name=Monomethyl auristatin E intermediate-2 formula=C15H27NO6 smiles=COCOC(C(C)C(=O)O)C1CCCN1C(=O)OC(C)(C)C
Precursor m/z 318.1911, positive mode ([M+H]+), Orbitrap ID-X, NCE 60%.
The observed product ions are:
medium, 5 to 30%: m/z 150.0912; 45.0333; 42.0336; 44.0493; 57.0332; 111.0801; 122.0962; 186.1125; 55.0539; 112.0753
large, over 30%: m/z 110.0961; 84.0804; 138.0911; 156.1018; 95.0852
